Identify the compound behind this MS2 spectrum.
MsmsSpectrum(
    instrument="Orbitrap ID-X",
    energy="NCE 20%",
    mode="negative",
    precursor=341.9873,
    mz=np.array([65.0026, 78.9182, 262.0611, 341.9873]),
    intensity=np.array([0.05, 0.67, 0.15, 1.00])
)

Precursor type [M-H]-; M(neutral) = 341.9873 + 1.0073 = 342.9946 Da.
Allowing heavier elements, C15H10BrN3O2 fits at -3.1 ppm (RDBE 12).
Peak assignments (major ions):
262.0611 C15H8N3O2-, loss of hydrogen bromide (BrH)
78.9182 Br-, loss of C15H9N3O2; bromide
65.0026 C4HO-, loss of C11H8BrN3O
Substructure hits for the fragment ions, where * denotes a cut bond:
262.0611 *c1ccc(C(=O)Nc2cnc(-c3ccccc3)nc2)o1
65.0026 *c1ccc(*)o1
Confirmed: O=C(Nc1cnc(-c2ccccc2)nc1)c1ccc(Br)o1 (C15H10BrN3O2).
